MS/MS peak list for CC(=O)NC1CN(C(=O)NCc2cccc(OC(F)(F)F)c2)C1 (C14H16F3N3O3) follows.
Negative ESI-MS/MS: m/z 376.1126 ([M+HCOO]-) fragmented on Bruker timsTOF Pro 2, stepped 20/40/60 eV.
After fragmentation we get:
> 30 %: m/z 330.1070 [C14H15F3N3O3-]
5–30 %: m/z 179.0235 113.0720 [C5H9N2O-] 84.9908 [CF3O-] 84.0452 [C4H6NO-]
≤ 5 %: m/z 244.1099
Ion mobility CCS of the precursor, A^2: 184.7
